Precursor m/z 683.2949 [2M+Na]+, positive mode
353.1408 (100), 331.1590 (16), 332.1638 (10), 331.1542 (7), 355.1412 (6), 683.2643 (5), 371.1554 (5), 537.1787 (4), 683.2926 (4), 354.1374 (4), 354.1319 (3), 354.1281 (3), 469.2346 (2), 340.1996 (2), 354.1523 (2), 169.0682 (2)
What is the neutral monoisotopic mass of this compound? 330.1514. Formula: C17H22N4OS. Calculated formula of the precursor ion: C34H44N8NaO2S2+. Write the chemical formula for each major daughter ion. 353.1408 C17H22N4NaOS+. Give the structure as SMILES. Cc1nnc2n1CC(NC(=O)c1cc3c(s1)CCC(C)C3)CC2. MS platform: Bruker timsTOF Pro 2. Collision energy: 20/40/60 eV combined. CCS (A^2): 272.0.
